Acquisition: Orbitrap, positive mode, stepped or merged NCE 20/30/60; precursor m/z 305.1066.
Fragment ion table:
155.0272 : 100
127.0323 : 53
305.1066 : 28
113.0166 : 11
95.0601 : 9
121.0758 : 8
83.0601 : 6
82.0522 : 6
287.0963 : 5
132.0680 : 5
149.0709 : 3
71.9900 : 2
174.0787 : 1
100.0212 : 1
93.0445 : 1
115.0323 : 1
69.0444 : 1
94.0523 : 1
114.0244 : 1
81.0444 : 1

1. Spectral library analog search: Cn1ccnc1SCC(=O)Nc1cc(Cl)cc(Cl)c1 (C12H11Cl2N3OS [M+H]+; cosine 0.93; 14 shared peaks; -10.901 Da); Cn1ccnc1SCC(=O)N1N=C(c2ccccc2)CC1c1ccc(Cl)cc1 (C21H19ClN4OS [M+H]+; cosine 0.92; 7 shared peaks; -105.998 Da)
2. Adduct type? [M+H]+
3. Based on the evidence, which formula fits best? C14H16N4O2S
4. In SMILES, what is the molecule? CC(=O)Nc1ccc(NC(=O)CSc2nccn2C)cc1
